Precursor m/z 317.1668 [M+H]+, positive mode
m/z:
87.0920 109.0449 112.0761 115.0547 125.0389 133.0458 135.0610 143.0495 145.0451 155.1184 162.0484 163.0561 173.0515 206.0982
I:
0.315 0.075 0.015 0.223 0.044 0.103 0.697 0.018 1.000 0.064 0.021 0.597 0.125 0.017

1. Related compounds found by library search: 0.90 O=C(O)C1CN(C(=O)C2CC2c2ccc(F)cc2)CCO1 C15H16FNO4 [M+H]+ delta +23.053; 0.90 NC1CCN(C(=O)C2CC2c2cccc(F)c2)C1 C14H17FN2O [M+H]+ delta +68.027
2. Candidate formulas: C18H21FN2O2 (+2.6 ppm), C13H22ClFN6 (+5.3 ppm), C14H27ClF2O3 (-6.8 ppm), C16H29O2PS (-9.7 ppm); 34 CHNOPSFCl formulas within 10 ppm
3. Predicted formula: C18H21FN2O2
4. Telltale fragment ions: 109.0449 = fluorobenzyl
5. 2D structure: O=C(C1CC1)N1CCN(C(=O)C2CC2c2ccc(F)cc2)CC1
6. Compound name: 1-cyclopropanecarbonyl-4-[2-(4-fluorophenyl)cyclopropanecarbonyl]piperazine
7. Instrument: Bruker timsTOF Pro 2
8. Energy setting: 40 eV
9. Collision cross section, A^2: 181.5
